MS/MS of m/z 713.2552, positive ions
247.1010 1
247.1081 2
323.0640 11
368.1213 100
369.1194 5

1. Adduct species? [2M+Na]+
2. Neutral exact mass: 345.1325
3. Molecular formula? C17H19N3O5
4. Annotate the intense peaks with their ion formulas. 368.1213 C17H19N3NaO5+, 323.0640 C15H12N2NaO5+
5. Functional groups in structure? amide, methoxy, benzene ring, pyridine
6. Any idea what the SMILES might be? COc1cc(NC(=O)c2cccnc2O)c(C(=O)N(C)C)cc1OC
7. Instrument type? Bruker timsTOF Pro 2
8. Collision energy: 40 eV
9. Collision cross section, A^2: 252.0
